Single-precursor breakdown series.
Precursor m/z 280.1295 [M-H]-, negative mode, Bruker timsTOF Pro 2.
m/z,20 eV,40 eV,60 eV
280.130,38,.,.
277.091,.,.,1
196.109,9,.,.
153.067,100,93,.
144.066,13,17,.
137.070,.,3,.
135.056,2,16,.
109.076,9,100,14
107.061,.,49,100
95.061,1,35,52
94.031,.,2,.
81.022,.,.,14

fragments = 144.066 C6H10NO3-, 135.056 C7H7N2O-, 109.076 C6H9N2-, 107.061 C6H7N2-, 95.061 C5H7N2-, 81.022 C4H3NO-
formula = C13H19N3O4
smiles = C(=O)(Cn1nc(C)cc1C)N1CCOC(CC(=O)O)C1
